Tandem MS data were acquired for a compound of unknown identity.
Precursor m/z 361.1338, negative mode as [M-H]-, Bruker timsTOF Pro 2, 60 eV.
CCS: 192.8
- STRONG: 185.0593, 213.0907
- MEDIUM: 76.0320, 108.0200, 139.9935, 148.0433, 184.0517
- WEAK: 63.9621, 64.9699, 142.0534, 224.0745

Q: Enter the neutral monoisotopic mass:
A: 362.1413
Q: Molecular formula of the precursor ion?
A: C17H21N4O3S-
Q: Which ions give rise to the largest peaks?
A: 184.0517 C10H6N3O-, 148.0433 C5H10NO2S-, 108.0200 C4H2N3O-, 76.0320 C6H4-
Q: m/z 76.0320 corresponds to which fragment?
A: C6H4-
Q: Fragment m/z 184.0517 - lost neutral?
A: C7H15NO2S
Q: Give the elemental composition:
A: C17H22N4O3S
Q: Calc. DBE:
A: 9
Q: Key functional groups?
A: amide, sulfonamide, benzene ring, piperidine, pyrazole
Q: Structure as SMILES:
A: CCn1nccc1NC(=O)c1ccc(S(=O)(=O)N2CCCCC2)cc1
Q: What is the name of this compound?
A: N-(1-ethyl-1H-pyrazol-5-yl)-4-(piperidine-1-sulfonyl)benzamide
